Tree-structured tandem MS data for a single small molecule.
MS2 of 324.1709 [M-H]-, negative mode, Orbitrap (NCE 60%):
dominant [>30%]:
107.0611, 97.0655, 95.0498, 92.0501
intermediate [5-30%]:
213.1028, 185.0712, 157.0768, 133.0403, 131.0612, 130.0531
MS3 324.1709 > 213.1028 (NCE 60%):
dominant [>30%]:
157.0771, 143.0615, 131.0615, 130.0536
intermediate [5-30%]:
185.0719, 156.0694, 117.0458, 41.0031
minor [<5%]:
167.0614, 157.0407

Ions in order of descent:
C19H22N3O2- -(C6H9NO)-> C13H13N2O-
Formula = C19H23N3O2
Class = Benzenoids > Benzene and substituted derivatives > Anilides
Smiles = Nc1ccccc1NC(=O)CCCCCC(=O)Nc1ccccc1
